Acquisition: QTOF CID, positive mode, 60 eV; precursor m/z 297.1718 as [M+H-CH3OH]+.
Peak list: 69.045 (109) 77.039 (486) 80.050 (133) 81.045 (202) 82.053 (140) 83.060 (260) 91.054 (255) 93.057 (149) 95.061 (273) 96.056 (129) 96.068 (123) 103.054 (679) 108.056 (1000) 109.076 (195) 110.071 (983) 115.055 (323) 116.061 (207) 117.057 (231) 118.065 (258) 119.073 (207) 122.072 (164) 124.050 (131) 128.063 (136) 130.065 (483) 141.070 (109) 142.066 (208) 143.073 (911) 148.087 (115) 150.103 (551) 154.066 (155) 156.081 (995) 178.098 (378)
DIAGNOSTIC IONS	77.039 = phenyl
FORMULA	C18H24N4O2
SMILES	C1CCN(c2cnn(C)c2)C(=O)C1Nc1cccc(C(C)OC)c1
